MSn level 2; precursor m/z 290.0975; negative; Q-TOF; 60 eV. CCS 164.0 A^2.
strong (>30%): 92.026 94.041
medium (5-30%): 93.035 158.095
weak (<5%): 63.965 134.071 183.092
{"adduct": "[M-H]-", "neutral_mass": "291.1041", "precursor_ion": "C14H16N3O2S-", "fragments": "94.041 C4H4N3-, 92.026 C4H2N3-", "formula": "C14H17N3O2S", "rdbe": "8", "groups": "aniline nitrogen; sulfonamide; benzene ring", "name": "2,3,5,6-tetramethyl-N-(pyrazin-2-yl)benzene-1-sulfonamide", "smiles": "Cc1cc(C)c(C)c(S(=O)(=O)Nc2cnccn2)c1C"}
